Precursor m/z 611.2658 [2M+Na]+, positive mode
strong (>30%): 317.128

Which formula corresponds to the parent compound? C15H19FN2O3
Sum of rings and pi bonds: 7
Instrument: Bruker timsTOF Pro 2
Which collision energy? 40 eV
CCS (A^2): 237.5
